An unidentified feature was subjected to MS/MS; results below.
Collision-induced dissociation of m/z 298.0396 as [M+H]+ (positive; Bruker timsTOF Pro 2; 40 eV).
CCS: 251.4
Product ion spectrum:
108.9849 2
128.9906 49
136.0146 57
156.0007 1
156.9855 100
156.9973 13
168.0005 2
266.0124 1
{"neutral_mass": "297.0316", "fragments": "156.9855 C7H3ClFO+; 136.0146 C5H2N3O2+; 128.9906 C6H3ClF+", "formula": "C12H9ClFN3O3", "smiles": "COC(=O)c1[nH]ncc1NC(=O)c1ccc(F)c(Cl)c1"}
